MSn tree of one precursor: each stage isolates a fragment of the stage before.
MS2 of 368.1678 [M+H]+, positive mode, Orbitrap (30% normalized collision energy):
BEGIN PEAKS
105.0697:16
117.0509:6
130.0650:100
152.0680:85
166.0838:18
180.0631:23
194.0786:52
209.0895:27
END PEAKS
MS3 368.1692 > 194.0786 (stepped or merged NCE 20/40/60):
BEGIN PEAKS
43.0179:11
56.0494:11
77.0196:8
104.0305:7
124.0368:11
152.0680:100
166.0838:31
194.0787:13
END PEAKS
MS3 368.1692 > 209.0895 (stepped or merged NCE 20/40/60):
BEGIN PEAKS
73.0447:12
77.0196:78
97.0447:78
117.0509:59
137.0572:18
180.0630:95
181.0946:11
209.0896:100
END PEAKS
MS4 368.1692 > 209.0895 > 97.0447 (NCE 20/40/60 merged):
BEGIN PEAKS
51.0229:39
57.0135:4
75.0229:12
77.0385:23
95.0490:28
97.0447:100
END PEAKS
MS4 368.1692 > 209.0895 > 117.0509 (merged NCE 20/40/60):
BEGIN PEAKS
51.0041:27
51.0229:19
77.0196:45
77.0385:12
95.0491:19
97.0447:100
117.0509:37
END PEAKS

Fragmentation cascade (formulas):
C17H21F3N5O+ -(C9H10N4)-> C8H11F3NO+
{"formula": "C17H20F3N5O", "smiles": "Cc1ccc(Cc2nnn(CC(=O)N3CCCC(C(F)(F)F)C3)n2)cc1", "name": "2-{5-[(4-methylphenyl)methyl]-2H-1,2,3,4-tetrazol-2-yl}-1-[3-(trifluoromethyl)piperidin-1-yl]ethan-1-one"}
